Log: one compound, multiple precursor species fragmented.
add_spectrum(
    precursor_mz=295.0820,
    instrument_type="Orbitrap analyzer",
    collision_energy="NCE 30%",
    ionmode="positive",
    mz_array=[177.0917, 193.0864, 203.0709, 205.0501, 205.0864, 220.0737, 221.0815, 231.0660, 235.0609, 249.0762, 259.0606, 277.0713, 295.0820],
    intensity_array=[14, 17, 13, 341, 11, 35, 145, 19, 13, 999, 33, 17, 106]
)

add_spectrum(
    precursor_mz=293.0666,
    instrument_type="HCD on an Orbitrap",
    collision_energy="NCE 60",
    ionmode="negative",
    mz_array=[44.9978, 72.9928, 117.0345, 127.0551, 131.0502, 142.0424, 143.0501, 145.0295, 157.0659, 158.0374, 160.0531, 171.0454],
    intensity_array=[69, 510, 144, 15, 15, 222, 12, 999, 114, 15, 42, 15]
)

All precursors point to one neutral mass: 294.0747 from 295.0820 as [M+H]+; 294.0739 from 293.0666 as [M-H]-.
formula	C14H14O7
fragments	from the [M+H]+ precursor, 259.0606 C14H11O5+; 249.0762 C13H13O5+; 221.0815 C12H13O4+; 220.0737 C12H12O4+; 205.0501 C11H9O4+
smiles	COc1cc(OC)cc2cc(CC(O)C(=O)O)oc(=O)c12
